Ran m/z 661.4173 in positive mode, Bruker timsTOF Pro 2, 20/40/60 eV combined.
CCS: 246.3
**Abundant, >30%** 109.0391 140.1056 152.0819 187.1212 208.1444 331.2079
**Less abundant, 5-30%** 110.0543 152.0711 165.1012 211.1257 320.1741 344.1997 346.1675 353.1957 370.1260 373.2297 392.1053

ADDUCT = [2M+H]+
FORMULA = C18H26N4O2
FRAGMENTS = 208.1444 C11H18N3O+; 165.1012 C9H13N2O+; 152.0819 C7H10N3O+; 140.1056 C8H14NO+; 109.0391 C5H5N2O+
RDBE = 8
SMILES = Cc1c(C(=O)N2CCOCC2c2cccn2C)cnn1C(C)(C)C
